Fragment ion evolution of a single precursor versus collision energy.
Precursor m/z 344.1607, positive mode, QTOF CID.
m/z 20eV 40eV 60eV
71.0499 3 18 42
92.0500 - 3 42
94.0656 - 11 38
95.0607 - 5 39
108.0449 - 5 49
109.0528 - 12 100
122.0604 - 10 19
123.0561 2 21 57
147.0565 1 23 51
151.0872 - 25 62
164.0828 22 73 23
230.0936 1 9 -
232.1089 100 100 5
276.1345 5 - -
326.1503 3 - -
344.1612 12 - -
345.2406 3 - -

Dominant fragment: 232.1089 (C12H14N3O2+) at low energy, 109.0528 (C6H7NO+) at high energy.
Question: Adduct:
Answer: [M+H]+
Question: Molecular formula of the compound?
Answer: C18H21N3O4
Question: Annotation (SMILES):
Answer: O=C(CC1CCCO1)Nc1ccc(OCc2noc(C3CC3)n2)cc1
